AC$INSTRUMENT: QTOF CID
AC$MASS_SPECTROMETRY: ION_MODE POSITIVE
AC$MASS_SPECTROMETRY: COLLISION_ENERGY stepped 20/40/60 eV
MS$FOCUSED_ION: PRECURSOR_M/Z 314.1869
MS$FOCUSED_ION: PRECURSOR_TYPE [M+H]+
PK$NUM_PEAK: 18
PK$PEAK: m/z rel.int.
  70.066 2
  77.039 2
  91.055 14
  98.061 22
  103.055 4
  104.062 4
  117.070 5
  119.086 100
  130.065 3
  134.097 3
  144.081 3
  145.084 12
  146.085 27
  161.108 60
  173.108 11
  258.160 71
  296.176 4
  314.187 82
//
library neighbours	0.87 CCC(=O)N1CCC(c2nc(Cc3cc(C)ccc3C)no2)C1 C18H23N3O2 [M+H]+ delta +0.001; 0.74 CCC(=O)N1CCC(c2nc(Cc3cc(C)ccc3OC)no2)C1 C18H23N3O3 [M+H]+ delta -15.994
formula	C18H23N3O2
fragments	258.160 C15H20N3O+, 161.108 C10H13N2+, 119.086 C9H11+
smiles	CCC(=O)N1CCC(c2nc(Cc3cc(C)cc(C)c3)no2)C1
name	1-(3-{3-[(3,5-dimethylphenyl)methyl]-1,2,4-oxadiazol-5-yl}pyrrolidin-1-yl)propan-1-one
